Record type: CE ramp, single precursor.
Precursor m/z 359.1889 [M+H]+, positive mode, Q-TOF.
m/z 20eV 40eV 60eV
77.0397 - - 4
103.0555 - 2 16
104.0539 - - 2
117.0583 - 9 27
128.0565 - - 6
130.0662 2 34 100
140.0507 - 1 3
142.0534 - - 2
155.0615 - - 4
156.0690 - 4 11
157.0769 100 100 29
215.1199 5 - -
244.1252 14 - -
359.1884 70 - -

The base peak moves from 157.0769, C7H10FN2O+, at the lowest energy to 130.0662, C6H9FNO+, at the highest.
- Which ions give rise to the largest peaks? 244.1252 C14H15FN3+, 157.0769 C7H10FN2O+, 156.0690 C7H9FN2O+, 130.0662 C6H9FNO+, 103.0555 C5H8FO+
- Predicted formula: C19H23FN4O2
- Putative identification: 4-[(2S,4R)-4-fluoro-1-[(1-phenyl-1H-pyrazol-5-yl)methyl]pyrrolidine-2-carbonyl]morpholine
- Annotated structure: O=C(C1CC(F)CN1Cc1ccnn1-c1ccccc1)N1CCOCC1
